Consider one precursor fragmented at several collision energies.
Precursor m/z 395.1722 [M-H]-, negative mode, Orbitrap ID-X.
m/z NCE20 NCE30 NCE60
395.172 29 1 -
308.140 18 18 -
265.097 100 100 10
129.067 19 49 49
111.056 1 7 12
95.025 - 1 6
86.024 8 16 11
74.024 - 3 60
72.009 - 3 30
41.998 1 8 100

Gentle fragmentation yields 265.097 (C16H13N2O2-) as the main ion, while stronger fragmentation makes 41.998 (CNO-) the main ion.
Which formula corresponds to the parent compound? C21H24N4O4
Structural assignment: Cc1ccc(C(=O)Nc2cccc(CNC(=O)N3CCOC(C(N)=O)C3)c2)cc1
